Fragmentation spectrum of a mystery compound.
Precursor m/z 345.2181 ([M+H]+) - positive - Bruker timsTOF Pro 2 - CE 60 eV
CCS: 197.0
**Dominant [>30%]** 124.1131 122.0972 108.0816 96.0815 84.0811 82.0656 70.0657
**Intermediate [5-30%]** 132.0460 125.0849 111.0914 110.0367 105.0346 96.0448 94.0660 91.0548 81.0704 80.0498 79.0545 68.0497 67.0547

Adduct [M+H]+ -> M = 345.2181 - 1.0073 = 344.2108 Da
26 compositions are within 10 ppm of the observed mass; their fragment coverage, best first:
C20H28N2O3 +2.4 ppm, 100%
C13H25FN8O2 +6.9 ppm, 100%
C13H28N8OS +0.4 ppm, 98%
C17H29FN2O4 -0.9 ppm, 98%
Tie-break: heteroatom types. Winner C20H28N2O3 (+2.4 ppm, RDBE 8); runner-up C13H25FN8O2 needs more element kinds.
Fragment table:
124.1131 C8H14N+, loss of C12H15NO3
108.0816 C7H10N+, loss of C13H19NO3
96.0815 C6H10N+, loss of C14H19NO3
84.0811 C5H10N+, loss of C15H19NO3; tetrahydropyridinium (piperidine type)
82.0656 C5H8N+, loss of C15H21NO3
Parts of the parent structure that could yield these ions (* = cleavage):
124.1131 *C1CCN(C2CC2)CC1
108.0816 *CCN(CC*)C1CC1
Identified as C1(COc2ccc(OCC(=O)NC3CCN(C4CC4)CC3)cc2)CC1 (molecular formula C20H28N2O3).
